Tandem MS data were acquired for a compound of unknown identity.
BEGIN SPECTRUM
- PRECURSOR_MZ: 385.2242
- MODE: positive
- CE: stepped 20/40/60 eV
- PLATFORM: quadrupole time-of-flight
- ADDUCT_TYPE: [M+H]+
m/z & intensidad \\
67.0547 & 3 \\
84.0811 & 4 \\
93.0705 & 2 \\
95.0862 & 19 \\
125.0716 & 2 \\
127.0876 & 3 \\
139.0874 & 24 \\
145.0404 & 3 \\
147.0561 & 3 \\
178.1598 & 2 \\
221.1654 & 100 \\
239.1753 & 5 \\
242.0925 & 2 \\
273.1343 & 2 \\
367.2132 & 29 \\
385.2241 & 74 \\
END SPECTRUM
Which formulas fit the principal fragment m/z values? 367.2132 C21H27N4O2+; 239.1753 C13H23N2O2+; 221.1654 C13H21N2O+; 139.0874 C7H11N2O+; 127.0876 C6H11N2O+; 95.0862 C7H11+; 84.0811 C5H10N+; 67.0547 C5H7+
Are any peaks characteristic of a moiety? 84.0811 = tetrahydropyridinium (piperidine type)
Based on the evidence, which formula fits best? C21H28N4O3
Identify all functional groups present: amide; alcohol; tertiary amine; benzene ring; piperidine; pyrimidine
Any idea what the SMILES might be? O=C(NC1CCN(CC2(O)CCCCC2)CC1)c1nc2ccccc2c(=O)[nH]1
